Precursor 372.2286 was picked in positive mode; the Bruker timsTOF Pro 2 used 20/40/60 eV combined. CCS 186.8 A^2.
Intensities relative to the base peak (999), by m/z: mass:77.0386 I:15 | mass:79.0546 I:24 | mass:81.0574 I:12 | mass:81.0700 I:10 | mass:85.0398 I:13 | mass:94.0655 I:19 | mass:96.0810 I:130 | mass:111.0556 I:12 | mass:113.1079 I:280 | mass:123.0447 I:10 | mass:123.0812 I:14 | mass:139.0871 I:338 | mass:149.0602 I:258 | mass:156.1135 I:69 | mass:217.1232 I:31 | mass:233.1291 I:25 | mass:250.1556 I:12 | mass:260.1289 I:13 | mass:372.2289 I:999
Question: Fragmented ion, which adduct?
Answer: [M+H]+
Question: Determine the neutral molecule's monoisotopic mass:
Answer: 371.2209
Question: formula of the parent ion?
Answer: C21H30N3O3+
Question: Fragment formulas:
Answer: 217.1232 C14H17O2+, 156.1135 C7H14N3O+, 149.0602 C9H9O2+, 139.0871 C7H11N2O+, 113.1079 C6H13N2+, 96.0810 C6H10N+
Question: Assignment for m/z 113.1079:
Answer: C6H13N2+
Question: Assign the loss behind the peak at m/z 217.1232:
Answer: C7H13N3O
Question: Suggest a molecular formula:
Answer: C21H29N3O3
Question: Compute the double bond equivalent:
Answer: 9
Question: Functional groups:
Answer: secondary amine; urea; benzene ring; piperidine; piperazine
Question: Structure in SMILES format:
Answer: O=C(NCC1(c2ccc3c(c2)OCCO3)CCCC1)N1CC2CCC1CN2
